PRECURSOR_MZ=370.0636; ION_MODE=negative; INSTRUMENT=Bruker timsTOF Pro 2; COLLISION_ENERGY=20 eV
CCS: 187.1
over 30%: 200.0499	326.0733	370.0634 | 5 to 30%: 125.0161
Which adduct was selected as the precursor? [M-H]-
How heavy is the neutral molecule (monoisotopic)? 371.0707
Q: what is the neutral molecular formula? C15H18ClN3O4S
Note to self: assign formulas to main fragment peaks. 326.0733 C14H17ClN3O2S-, 200.0499 C7H10N3O2S-, 125.0161 C7H6Cl-
Inferred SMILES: Cn1ncc(C(=O)O)c1S(=O)(=O)NC(C)(C)Cc1ccccc1Cl
